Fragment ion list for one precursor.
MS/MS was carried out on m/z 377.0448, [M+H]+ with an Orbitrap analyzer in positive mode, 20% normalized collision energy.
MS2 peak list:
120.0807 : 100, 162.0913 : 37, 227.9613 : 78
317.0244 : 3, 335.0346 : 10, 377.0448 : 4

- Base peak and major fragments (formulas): 227.9613 C9H4Cl2NO2+; 162.0913 C10H12NO+; 120.0807 C8H10N+
- Any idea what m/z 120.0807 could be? C8H10N+
- How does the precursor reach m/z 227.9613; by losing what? C9H11NO
- What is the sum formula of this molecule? C18H14Cl2N2O3
- How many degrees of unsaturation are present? 12
- Structural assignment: CC(=O)N(CN1C(=O)c2cc(Cl)c(Cl)cc2C1=O)c1ccccc1C
